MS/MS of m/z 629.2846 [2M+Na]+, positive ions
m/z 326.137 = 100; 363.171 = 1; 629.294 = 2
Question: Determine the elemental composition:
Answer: C17H21NO4
Question: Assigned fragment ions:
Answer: 326.137 C17H21NNaO4+
Question: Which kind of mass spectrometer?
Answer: Bruker timsTOF Pro 2
Question: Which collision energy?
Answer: 20/40/60 eV combined
Question: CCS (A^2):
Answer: 255.8
